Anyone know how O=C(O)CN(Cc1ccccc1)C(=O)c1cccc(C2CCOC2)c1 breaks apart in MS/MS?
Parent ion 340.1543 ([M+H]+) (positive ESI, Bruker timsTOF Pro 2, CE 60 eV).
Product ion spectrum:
65.0392 : 4
71.0493 : 3 C4H7O+
77.0389 : 3 C6H5+
91.0547 : 100 C7H7+
103.0548 : 3 C8H7+
107.0502 : 4 C7H7O+
115.0550 : 11 C9H7+
117.0703 : 4 C9H9+
119.0496 : 34 C8H7O+
127.0543 : 3 C10H7+
128.0629 : 10 C10H8+
147.0818 : 5 C10H11O+
175.0768 : 12 C11H11O2+
